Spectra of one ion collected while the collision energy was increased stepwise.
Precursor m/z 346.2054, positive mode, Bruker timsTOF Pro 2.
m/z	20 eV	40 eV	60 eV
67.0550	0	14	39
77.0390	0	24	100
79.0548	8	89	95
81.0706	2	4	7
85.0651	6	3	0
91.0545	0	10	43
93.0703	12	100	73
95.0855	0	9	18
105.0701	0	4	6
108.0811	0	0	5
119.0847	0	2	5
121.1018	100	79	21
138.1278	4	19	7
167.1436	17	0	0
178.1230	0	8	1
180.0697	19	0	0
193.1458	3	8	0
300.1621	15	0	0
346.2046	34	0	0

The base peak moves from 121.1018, C9H13+, at the lowest energy to 77.0390, C6H5+, at the highest.
Question: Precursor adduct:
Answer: [M+H]+
Question: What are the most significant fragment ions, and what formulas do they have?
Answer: 300.1621 C15H26NO3S+; 180.0697 C6H14NO3S+; 167.1436 C11H19O+; 138.1278 C9H16N+; 121.1018 C9H13+; 95.0855 C7H11+; 93.0703 C7H9+; 91.0545 C7H7+
Question: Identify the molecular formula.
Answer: C17H31NO4S
Question: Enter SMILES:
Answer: CCOC1CC(NC(=O)C(C)S(=O)(=O)C(C)C)C12CCCCC2
Question: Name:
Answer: N-{3-ethoxyspiro[3.5]nonan-1-yl}-2-(propane-2-sulfonyl)propanamide
